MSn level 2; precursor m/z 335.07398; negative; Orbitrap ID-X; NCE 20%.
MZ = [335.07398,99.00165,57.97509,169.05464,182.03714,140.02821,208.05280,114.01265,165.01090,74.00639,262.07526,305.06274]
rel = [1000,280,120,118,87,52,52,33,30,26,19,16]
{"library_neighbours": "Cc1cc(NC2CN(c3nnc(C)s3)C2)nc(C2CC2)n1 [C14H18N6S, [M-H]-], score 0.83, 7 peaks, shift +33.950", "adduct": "[M-H]-", "neutral_mass": "336.0812", "candidate_formulas": "C15H17ClN4OS (+0.3 ppm), C15H16F4O2S (+1.6 ppm), C9H18F2N2O7S (+2.9 ppm), C12H15ClF6N2 (-4.6 ppm); 50 CHNOPSFCl formulas within 5 ppm", "formula": "C15H17ClN4OS", "fragments": "208.05280 C11H11ClNO-; 182.03714 C9H9ClNO-; 169.05464 C6H9N4S-; 140.02821 C5H6N3S-; 99.00165 C3H3N2S-", "smiles": "C1C(NC(=O)CCc2cccc(Cl)c2)CN1c1nnc(C)s1"}
